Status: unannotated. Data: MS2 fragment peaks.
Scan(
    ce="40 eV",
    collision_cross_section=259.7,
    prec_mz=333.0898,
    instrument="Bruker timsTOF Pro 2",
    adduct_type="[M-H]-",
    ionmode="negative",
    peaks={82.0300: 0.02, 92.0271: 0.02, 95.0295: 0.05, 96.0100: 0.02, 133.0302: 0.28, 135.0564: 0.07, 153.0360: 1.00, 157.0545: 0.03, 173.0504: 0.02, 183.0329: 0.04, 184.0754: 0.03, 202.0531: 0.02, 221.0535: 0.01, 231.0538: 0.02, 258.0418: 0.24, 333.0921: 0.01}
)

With [M-H]- as the ion type, we get M = 333.0898 + 1.0073 = 334.0971.
Elemental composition C16H15FN2O5 (+1.7 ppm, RDBE 10), picked from 92 formulas within 10 ppm.
Product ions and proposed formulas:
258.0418 C13H8NO5-, loss of C3H6FN
183.0329 C11H5NO2-, loss of C5H9FNO3
153.0360 C8H6FO2-, loss of C8H8N2O3
135.0564 C7H7N2O-, loss of C9H7FO4
95.0295 C6H4F-, loss of C10H10N2O5
For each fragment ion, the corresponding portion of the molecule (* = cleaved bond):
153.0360 *c1ccc(C(=O)OC)cc1F
95.0295 *c1ccc(*)c(F)c1
Candidate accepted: COC(=O)c1ccc(C(=O)N(C2CC2)C2CC(=O)NC2=O)c(F)c1, C16H15FN2O5.
